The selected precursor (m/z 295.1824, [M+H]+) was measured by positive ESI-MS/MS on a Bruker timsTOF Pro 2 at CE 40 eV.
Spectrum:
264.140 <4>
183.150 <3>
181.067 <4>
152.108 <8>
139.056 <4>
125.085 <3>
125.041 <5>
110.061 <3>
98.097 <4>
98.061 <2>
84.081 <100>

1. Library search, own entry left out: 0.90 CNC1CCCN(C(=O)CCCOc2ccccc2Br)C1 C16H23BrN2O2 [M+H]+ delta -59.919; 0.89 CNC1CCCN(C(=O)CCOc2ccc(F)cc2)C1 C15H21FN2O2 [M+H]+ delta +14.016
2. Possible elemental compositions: C16H23FN2O2 (+2.6 ppm), C19H22N2O (+6.5 ppm), C11H21F3N6 (-9.7 ppm); 14 CHNOPSFCl formulas within 10 ppm
3. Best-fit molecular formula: C16H23FN2O2
4. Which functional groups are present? amide, secondary amine, benzene ring, piperidine, aryl fluoride
5. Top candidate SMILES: CNC1CCCN(C(=O)CCCOc2ccccc2F)C1
